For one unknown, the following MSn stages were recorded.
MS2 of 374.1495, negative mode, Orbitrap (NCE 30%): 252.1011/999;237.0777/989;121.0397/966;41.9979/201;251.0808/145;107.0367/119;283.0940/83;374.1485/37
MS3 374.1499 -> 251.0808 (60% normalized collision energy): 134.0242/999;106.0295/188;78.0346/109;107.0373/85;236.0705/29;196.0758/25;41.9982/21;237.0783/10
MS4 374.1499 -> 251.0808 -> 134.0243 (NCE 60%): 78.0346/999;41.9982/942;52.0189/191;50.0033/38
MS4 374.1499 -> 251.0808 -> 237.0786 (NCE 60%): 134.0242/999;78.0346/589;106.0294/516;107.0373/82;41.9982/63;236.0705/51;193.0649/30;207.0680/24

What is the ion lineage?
C22H20N3O3- -(C7H9NO)-> C15H11N2O2- -(C8H7N)-> C7H4NO2-
C22H20N3O3- -(C7H9NO)-> C15H11N2O2- -(N)-> C15H11NO2-
What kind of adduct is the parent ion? [M-H]-. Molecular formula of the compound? C22H21N3O3. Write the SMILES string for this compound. c1cccc(CC(NC(=O)c2cccnc2)C(=O)Nc2ccc(OC)cc2)c1.
